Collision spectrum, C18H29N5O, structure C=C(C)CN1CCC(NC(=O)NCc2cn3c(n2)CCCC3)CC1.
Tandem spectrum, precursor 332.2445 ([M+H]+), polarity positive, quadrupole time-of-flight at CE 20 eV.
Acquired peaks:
135.092 72
138.129 2
152.119 100
155.155 11
178.098 63
181.134 43
332.244 48
CCS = 185.0
